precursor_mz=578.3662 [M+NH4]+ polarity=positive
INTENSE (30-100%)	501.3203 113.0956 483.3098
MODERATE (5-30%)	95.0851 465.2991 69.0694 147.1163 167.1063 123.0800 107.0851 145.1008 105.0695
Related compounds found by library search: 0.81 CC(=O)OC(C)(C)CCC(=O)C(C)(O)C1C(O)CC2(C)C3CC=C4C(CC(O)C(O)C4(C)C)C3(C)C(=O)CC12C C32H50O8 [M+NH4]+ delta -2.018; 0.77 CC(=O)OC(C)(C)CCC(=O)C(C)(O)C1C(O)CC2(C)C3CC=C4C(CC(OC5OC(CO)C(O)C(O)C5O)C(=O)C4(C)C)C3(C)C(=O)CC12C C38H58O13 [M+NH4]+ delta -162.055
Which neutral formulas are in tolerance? C29H48N6OS2 (-1.3 ppm), C24H43F3N10S (-3.8 ppm), C28H46F6O4 (+4.2 ppm), C32H48O8 (-4.5 ppm), C26H43F3N6O4 (+4.6 ppm); 111 CHNOPSFCl formulas within 5 ppm
Composition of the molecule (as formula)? C32H48O8
Annotate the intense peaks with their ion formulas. 501.3203 C30H45O6+, 483.3098 C30H43O5+, 465.2991 C30H41O4+, 167.1063 C10H15O2+, 147.1163 C11H15+, 113.0956 C7H13O+, 95.0851 C7H11+, 69.0694 C5H9+
In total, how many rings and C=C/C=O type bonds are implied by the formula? 9
What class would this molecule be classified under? Steroids and steroid derivatives
Natural-product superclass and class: Terpenoids / Triterpenoids / Cucurbitane triterpenoids
Identity: Dihydrocucurbitacin b
What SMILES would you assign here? CC(=O)OC(C)(C)CCC(=O)C(C)(O)C1C(O)CC2(C)C3CC=C4C(CC(O)C(=O)C4(C)C)C3(C)C(=O)CC12C
MS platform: Orbitrap ID-X
Energy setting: NCE 15/20/60 merged
